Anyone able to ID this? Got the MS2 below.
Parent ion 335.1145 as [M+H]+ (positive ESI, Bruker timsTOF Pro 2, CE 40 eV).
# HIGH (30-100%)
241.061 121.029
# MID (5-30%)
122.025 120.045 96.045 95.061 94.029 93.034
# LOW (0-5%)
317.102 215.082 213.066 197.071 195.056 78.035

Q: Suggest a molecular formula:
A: C18H14N4O3
Q: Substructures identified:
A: amide; benzene ring; pyridine
Q: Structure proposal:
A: O=C(Nc1cccnc1)c1ccc(NC(=O)c2cc[nH]c(=O)c2)cc1
